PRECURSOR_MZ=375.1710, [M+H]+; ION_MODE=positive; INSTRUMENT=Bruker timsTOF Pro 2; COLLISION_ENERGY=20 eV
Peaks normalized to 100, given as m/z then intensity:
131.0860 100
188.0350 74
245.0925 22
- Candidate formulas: C23H22N2O3 (+1.8 ppm), C18H22F4N2O2 (+5.3 ppm), C15H29ClF2N2O2S (+8.3 ppm); 92 CHNOPSFCl formulas within 10 ppm
- Formula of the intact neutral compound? C23H22N2O3
- Write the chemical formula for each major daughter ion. 245.0925 C13H13N2O3+; 188.0350 C10H6NO3+; 131.0860 C10H11+
- What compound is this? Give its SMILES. CN1C(=O)c2ccc(C(=O)N(C3CC3)C3CCCc4ccccc43)cc2C1=O
